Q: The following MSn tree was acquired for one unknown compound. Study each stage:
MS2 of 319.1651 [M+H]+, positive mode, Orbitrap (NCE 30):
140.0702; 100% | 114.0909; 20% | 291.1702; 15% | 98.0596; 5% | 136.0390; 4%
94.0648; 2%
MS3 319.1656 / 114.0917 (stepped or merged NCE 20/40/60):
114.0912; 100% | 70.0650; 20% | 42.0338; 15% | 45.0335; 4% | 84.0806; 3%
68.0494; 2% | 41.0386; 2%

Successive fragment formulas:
C17H23N2O4+, minus C11H11NO3 gives C6H12NO+
{"formula": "C17H22N2O4", "smiles": "CCCOc1ccccc1N1C(=O)CC(N2CCOCC2)C1=O"}
